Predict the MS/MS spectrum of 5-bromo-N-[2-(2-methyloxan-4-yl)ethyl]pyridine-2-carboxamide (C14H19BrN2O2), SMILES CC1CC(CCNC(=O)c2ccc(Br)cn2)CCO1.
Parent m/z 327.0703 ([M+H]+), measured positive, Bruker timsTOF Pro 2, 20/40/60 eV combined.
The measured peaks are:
Mz 76.0203 Int 9 | Mz 109.1033 Int 26 | Mz 155.9456 Int 100 | Mz 183.9385 Int 31 | Mz 200.9689 Int 19 | Mz 212.9658 Int 37 | Mz 327.0746 Int 16
